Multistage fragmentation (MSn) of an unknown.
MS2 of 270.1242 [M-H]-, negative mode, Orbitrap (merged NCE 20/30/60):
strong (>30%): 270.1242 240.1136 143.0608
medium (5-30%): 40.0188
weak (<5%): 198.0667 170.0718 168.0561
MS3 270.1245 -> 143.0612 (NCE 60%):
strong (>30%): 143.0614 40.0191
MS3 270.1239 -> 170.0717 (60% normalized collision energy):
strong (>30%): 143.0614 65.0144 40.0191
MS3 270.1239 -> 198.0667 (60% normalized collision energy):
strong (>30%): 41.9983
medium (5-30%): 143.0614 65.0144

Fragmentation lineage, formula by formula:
C15H16N3O2- -(C6H9NO2)-> C9H7N2-
C15H16N3O2- -(C5H8O2)-> C10H8N3-
C15H16N3O2- -(C4H8O)-> C11H8N3O-
1. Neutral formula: C15H17N3O2
2. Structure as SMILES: N(CC1(C)COC1)C(=O)c1cnc(-c2ccccc2)[nH]1
